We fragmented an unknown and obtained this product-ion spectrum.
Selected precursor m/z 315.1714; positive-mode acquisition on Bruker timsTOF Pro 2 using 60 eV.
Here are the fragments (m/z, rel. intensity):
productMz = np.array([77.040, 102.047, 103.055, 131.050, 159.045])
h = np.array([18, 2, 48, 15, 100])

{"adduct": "[M+H]+", "neutral_mass": "314.1630", "precursor_ion": "C18H23N2O3+", "fragments": "159.045 C10H7O2+; 103.055 C8H7+; 77.040 C6H5+", "diagnostic_ions": "77.040 = phenyl", "formula": "C18H22N2O3", "rdbe": "9", "groups": "amide, tertiary amine, benzene ring, morpholine, pyrrolidine, furan", "name": "4-[1-(2-methyl-1-benzofuran-3-carbonyl)pyrrolidin-3-yl]morpholine", "smiles": "Cc1oc2ccccc2c1C(=O)N1CCC(N2CCOCC2)C1"}
